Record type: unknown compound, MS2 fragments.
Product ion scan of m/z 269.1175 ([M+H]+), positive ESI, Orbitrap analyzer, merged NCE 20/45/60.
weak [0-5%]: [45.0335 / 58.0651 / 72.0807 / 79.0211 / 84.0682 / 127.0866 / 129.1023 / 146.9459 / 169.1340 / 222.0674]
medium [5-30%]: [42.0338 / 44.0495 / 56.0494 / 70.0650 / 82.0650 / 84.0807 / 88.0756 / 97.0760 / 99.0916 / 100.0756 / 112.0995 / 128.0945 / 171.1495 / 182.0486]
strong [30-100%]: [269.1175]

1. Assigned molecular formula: C9H20N2O5S
2. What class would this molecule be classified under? Diazinanes / Piperazines
3. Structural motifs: alcohol, tertiary amine, sulfonic acid, piperazine
4. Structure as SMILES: O=S(=O)(O)CC(O)CN1CCN(CCO)CC1
5. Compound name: HEPPSO
